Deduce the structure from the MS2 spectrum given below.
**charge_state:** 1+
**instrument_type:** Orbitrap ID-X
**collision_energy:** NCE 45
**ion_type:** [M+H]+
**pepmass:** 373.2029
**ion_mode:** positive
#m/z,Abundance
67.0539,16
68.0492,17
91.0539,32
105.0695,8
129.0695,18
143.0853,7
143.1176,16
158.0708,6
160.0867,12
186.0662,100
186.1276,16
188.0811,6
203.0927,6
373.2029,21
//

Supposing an [M+H]+ ion, M works out to 373.2029 - 1.0073 = 372.1956 Da.
Of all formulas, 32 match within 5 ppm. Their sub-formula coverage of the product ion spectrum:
C15H26ClFN8 +0.9 ppm, 92%
C20H25FN4O2 -1.4 ppm, 100%
C23H24N4O +1.6 ppm, 100%
C11H27F2N8O2P -1.7 ppm, 70%
C12H27ClF2N8O -2.2 ppm, 66%
Candidate C23H24N4O preferred (+1.6 ppm, RDBE 14); candidates such as C20H25FN4O2 achieve the same coverage only with more heteroatom kinds.
So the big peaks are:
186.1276 C13H16N+, loss of C10H9N3O
186.0662 C10H8N3O+, loss of C13H17N
160.0867 C9H10N3+, loss of C14H15NO
143.0853 C11H11+, loss of C12H14N4O
129.0695 C10H9+, loss of C13H16N4O
105.0695 C8H9+, loss of C15H16N4O
91.0539 C7H7+, loss of C16H18N4O; benzyl/tropylium
68.0492 C4H6N+, loss of C19H19N3O
67.0539 C5H7+, loss of C18H18N4O
Compound: Cc1nc(-c2ccc(C(=O)N3C4CCC3CC(c3ccccc3)C4)cc2)n[nH]1; Formula: C23H24N4O
